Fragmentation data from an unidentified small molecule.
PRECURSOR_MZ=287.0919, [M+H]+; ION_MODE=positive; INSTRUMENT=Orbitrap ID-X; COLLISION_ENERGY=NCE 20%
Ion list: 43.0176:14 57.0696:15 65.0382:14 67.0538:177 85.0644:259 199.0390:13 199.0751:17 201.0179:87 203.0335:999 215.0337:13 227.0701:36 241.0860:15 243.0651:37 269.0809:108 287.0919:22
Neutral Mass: 286.0841
Precursor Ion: C16H15O5+
Fragments: 203.0335 C11H7O4+, 85.0644 C5H9O+, 67.0538 C5H7+
Formula: C16H14O5
Rdbe: 10
Class: Phenylpropanoids and polyketides > Coumarins and derivatives > Furanocoumarins
Np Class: Shikimates and Phenylpropanoids; Coumarins
Groups: benzene ring, furan, epoxide
Smiles: CC1(C)OC1COc1c2occc2cc2ccc(=O)oc12
Name: Heraclenin
Main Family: Apiaceae
